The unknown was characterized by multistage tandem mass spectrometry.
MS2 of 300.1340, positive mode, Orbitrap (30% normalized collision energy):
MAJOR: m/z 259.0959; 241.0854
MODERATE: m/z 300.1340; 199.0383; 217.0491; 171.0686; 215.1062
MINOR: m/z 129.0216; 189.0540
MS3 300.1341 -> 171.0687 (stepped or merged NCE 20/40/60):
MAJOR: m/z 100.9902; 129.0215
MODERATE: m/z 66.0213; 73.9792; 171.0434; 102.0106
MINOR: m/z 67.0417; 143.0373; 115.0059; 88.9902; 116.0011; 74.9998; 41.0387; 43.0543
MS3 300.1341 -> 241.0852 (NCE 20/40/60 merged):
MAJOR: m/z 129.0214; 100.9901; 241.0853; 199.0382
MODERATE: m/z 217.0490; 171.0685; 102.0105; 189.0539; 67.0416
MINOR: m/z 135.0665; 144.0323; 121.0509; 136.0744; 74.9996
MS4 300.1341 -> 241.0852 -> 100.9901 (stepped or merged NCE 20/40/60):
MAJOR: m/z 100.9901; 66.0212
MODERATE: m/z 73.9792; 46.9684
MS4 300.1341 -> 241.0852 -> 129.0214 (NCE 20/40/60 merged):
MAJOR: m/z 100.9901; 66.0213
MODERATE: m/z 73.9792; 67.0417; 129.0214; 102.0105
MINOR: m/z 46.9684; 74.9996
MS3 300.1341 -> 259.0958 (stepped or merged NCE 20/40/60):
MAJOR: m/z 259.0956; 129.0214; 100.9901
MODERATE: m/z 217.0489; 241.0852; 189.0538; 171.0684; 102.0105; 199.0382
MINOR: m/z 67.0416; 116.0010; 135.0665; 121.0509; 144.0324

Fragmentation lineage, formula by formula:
C11H19ClN7O+ -(CH5N3)-> C10H14ClN4O+
C11H19ClN7O+ -(C3H5)-> C8H14ClN7O+
- Ion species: [M+H]+
- So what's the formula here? C11H18ClN7O
- Which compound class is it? Pyrazines
- Best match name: EIPA
- Can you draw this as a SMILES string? CCN(c1nc(N)c(C(=O)N=C(N)N)nc1Cl)C(C)C
